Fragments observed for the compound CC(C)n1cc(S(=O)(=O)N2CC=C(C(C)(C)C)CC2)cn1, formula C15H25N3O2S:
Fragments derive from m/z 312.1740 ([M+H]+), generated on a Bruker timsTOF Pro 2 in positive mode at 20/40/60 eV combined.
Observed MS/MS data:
# TALL
130.992	173.039	202.066
# MEDIUM
270.128	312.175
# SHORT
83.025	138.128	160.019
